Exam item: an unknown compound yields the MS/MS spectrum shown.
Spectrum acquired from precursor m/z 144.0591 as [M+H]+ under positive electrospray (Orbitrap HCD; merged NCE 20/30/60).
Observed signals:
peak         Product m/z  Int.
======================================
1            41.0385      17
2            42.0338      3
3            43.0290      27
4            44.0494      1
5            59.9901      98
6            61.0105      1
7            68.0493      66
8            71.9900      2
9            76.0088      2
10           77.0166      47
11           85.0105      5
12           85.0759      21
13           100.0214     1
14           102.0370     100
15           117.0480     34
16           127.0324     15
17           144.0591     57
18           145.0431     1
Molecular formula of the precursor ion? C5H10N3S+
List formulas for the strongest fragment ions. 117.0480 C4H9N2S+, 102.0370 C4H8NS+, 77.0166 CH5N2S+, 68.0493 C4H6N+, 59.9901 CH2NS+
Which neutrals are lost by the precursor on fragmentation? CHN (hydrogen cyanide) to 117.0480
Predicted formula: C5H9N3S
Compute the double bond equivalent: 3
Present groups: nitrile; thioether
Can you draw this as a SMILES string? N#CCCCSC(=N)N
Library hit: Kevetrin
